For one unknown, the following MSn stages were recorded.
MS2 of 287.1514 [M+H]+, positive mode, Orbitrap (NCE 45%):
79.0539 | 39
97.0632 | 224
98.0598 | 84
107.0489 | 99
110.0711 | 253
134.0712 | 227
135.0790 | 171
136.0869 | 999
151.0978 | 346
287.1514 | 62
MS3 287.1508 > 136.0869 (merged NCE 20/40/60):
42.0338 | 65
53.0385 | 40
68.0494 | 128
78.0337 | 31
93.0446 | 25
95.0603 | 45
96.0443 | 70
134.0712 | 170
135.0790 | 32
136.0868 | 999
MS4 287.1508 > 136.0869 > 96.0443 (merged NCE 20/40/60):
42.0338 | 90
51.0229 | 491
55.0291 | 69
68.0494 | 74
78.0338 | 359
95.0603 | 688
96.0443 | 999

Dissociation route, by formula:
C15H19N4O2+ -(C8H9NO2)-> C7H10N3+
Chemical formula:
C15H18N4O2
Structure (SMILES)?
Cc1nc2n(n1)CC(NC(=O)COc1ccccc1)CC2
